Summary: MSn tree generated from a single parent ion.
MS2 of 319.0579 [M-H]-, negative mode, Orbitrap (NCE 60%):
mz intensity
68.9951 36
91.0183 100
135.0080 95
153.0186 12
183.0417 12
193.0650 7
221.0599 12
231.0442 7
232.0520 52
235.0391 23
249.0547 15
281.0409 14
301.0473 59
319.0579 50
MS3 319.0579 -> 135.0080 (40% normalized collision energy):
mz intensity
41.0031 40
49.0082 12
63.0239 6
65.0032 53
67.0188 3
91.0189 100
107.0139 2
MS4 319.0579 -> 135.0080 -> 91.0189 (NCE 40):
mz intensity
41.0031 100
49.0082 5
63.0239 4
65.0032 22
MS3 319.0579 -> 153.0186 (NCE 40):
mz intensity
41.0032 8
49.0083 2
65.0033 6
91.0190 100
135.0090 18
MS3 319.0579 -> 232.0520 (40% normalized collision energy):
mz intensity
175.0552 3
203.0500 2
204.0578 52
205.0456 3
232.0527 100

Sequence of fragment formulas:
C17H10F3O3- -(CH2F3O)-> C16H8O2-
1. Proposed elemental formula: C17H11F3O3
2. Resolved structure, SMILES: Cc1ccccc1-c1c(C(F)(F)F)oc2cc(O)ccc2c1=O
3. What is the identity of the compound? 7-hydroxy-3-(2-methylphenyl)-2-(trifluoromethyl)-4H-chromen-4-one
